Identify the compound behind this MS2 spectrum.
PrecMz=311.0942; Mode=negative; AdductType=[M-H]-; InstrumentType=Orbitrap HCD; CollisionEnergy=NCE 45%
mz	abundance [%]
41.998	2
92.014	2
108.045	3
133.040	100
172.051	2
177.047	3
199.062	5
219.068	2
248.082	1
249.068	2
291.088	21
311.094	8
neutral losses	FH (hydrogen fluoride) to 291.088
formula	C16H13FN4O2
smiles	Oc1cccc(Nc2nc(Nc3cccc(O)c3)ncc2F)c1
